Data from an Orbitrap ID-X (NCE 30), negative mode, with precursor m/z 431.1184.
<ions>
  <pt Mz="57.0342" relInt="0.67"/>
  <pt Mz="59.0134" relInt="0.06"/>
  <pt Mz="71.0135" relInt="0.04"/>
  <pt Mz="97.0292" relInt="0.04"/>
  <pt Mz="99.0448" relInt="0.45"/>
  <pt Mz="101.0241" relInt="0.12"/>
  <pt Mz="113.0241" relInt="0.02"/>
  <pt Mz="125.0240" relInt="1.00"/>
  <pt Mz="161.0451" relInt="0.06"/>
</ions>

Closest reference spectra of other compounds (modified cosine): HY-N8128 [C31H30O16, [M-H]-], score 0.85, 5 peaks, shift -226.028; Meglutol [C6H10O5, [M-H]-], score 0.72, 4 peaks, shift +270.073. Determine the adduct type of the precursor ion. [M-H]-. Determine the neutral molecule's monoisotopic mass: 432.1268. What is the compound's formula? C18H24O12. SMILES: Cc1occc(=O)c1OC1OC(COC(=O)CC(C)(O)CC(=O)O)C(O)C(O)C1O. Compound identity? Licoagroside B. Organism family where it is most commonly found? Fabaceae.
